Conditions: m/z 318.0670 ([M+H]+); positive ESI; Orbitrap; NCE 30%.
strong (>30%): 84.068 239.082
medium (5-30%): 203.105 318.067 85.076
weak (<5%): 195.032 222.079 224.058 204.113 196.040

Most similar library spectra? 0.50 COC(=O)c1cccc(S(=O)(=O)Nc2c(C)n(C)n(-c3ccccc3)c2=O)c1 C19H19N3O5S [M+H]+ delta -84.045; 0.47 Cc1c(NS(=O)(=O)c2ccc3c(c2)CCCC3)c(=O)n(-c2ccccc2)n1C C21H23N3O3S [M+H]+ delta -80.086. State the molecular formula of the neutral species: C12H16ClN3O3S. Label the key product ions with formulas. 239.082 C11H14ClN3O+, 203.105 C11H13N3O+, 195.032 C9H8ClN2O+, 85.076 C4H9N2+, 84.068 C4H8N2+. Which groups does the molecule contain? aniline nitrogen; sulfonamide; benzene ring; aryl chloride. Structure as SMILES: Cc1c(OCC2=NCCN2)ccc(Cl)c1NS(C)(=O)=O. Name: Dabuzalgron.
